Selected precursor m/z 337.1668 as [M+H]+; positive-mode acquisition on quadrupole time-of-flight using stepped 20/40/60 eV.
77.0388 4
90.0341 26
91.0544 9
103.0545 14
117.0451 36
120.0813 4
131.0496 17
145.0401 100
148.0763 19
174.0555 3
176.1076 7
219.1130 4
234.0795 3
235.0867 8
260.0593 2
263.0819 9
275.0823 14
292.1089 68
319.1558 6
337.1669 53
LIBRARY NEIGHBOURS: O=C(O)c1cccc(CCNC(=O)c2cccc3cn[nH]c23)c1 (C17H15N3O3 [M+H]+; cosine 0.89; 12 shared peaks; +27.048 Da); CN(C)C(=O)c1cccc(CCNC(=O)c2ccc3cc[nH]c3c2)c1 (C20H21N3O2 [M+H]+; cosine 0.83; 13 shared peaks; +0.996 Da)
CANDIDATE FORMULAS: C19H20N4O2 (+2.7 ppm), C14H21ClN8 (+5.2 ppm), C18H24O6 (+6.6 ppm); 43 CHNOPSFCl formulas within 10 ppm
FORMULA: C19H20N4O2
SMILES: CN(C)C(=O)c1cccc(CCNC(=O)c2cccc3cn[nH]c23)c1
